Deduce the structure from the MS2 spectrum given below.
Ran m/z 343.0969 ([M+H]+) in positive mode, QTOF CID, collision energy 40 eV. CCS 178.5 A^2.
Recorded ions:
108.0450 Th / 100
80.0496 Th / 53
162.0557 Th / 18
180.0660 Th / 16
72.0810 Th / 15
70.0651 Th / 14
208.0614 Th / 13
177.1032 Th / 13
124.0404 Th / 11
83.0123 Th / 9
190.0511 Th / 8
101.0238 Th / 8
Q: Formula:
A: C14H18N2O6S
Q: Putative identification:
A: 2-{[2-hydroxy-5-(pyrrolidine-1-sulfonyl)phenyl]carbamoyl}-2-methylacetic acid
Q: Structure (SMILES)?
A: CC(C(=O)O)C(=O)Nc1cc(S(=O)(=O)N2CCCC2)ccc1O
